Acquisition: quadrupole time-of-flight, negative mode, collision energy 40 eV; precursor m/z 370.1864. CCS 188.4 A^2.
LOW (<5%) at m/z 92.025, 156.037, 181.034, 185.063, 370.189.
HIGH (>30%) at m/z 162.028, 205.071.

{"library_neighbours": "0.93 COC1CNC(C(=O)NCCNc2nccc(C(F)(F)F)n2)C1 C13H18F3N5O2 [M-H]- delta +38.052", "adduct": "[M-H]-", "formula": "C17H24F3N5O", "smiles": "n1c(C(F)(F)F)ccnc1NCCNC(=O)C1CC2CCCC(C1)C2N"}
